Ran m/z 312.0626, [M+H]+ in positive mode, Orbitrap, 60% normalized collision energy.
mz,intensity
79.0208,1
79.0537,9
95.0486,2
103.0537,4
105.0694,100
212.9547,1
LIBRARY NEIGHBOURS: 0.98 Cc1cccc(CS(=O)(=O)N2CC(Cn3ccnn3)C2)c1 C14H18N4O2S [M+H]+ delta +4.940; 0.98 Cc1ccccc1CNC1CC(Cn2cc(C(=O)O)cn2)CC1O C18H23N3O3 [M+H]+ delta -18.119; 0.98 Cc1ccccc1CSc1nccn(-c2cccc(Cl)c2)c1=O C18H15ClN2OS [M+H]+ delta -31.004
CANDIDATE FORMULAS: C8H6F5N7O (-0.2 ppm), C16H13N3S2 (+0.8 ppm), C7H17Cl2F2N5S (+1.1 ppm), C14H15FNO2PS (+2.6 ppm), C13H14FN3OS2 (-2.9 ppm); 30 CHNOPSFCl formulas within 5 ppm
FORMULA: C16H13N3S2
FRAGMENTS: 105.0694 C8H9+, 103.0537 C8H7+, 79.0537 C6H7+
SMILES: Cc1cccc(CSc2nnc3sc4ccccc4n23)c1
NAME: 3-[(3-methylbenzyl)sulfanyl][1,2,4]triazolo[3,4-b][1,3]benzothiazole
